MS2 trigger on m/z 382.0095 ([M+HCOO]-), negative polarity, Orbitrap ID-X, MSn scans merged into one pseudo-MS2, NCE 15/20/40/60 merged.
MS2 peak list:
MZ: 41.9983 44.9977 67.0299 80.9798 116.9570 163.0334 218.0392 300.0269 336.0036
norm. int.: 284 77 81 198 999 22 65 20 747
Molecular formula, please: C14H12ClN3OS2. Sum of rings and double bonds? 10. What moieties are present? amide, thiophene, pyrazole, aryl chloride. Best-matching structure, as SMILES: O=C(NCC(c1cccs1)n1cccn1)c1ccc(Cl)s1.
